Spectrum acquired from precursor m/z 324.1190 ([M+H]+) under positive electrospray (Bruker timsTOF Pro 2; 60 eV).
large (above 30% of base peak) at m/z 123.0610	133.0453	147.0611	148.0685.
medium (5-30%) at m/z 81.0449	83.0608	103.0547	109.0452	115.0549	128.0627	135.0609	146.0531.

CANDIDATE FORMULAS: C20H15F2NO (-1.4 ppm), C15H18FN3O2S (+4.2 ppm), C15H13N7O2 (-4.2 ppm), C10H13N9O4 (+8.3 ppm); 57 CHNOPSFCl formulas within 10 ppm
FORMULA: C15H18FN3O2S
NAME: 5-{[2-(4-fluoro-2-methylphenyl)pyrrolidin-1-yl]sulfonyl}-1-methyl-1H-pyrazole
SMILES: Cc1cc(F)ccc1C1CCCN1S(=O)(=O)c1ccnn1C
